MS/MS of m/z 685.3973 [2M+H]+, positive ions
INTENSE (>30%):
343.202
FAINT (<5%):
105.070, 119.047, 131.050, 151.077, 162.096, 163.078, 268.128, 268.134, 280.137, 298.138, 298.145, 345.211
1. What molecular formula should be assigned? C20H26N2O3
2. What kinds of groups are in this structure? amide; methoxy; tertiary amine; benzene ring
3. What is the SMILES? COc1ccc(CCNC(=O)c2ccc(CN(C)C)cc2)cc1OC
4. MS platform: Bruker timsTOF Pro 2
5. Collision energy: 40 eV
6. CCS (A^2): 251.8
